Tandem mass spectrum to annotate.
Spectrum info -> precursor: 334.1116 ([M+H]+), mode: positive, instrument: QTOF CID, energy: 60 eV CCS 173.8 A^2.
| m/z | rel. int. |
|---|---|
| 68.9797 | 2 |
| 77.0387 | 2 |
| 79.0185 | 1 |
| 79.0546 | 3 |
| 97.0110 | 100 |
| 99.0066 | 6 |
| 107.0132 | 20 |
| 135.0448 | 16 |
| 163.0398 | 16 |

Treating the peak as [M+H]+ leaves a neutral of 334.1116 - 1.0073 = 333.1043 Da.
Mass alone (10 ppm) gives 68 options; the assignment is C17H19NO4S, error +2.5 ppm, RDBE 9.
Can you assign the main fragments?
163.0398 C9H7O3+, loss of C8H13NOS
135.0448 C8H7O2+, loss of C9H13NO2S
107.0132 C6H3O2+, loss of C11H17NO2S
97.0110 C5H5S+, loss of C12H15NO4
Which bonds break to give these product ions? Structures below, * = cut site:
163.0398 *C(=O)c1ccc2c(c1)OCCO2
135.0448 *c1ccc2c(c1)OCCO2
97.0110 *Cc1cccs1
So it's COCCN(Cc1cccs1)C(=O)c1ccc2c(c1)OCCO2, which fits C17H19NO4S.
